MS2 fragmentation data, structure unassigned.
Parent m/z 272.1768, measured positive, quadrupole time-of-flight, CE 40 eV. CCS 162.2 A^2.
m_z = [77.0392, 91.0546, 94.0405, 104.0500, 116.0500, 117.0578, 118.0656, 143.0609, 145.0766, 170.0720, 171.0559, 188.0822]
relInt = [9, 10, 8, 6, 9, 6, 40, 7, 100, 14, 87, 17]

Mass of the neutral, [M+H]+ basis: 272.1768 - 1.0073 = 271.1695 Da
The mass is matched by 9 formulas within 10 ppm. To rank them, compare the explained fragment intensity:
C16H21N3O +3.9 ppm, 100%
C8H23ClFN7 +2.9 ppm, 33%
C9H18FN9 +9.6 ppm, 30%
C13H22FN3O2 -0.3 ppm, 9%
We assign C16H21N3O, which fits the MS/MS peaks best (+3.9 ppm; RDBE = 8).
The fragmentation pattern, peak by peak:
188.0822 C10H10N3O+, loss of C6H12
171.0559 C10H7N2O+, loss of C6H15N
170.0720 C10H8N3+, loss of C6H14O
145.0766 C9H9N2+, loss of C7H13NO
77.0392 C6H5+, loss of C10H17N3O; phenyl
Cleavage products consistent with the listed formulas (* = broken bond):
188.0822 *N(*)C(=O)c1ccnn1-c1ccccc1
171.0559 *C(=O)c1ccnn1-c1ccccc1
145.0766 *c1ccnn1-c1ccccc1
77.0392 *c1ccccc1
Hit: 1-phenyl-N,N-bis(propan-2-yl)-1H-pyrazole-5-carboxamide, C16H21N3O, CC(C)N(C(=O)c1ccnn1-c1ccccc1)C(C)C
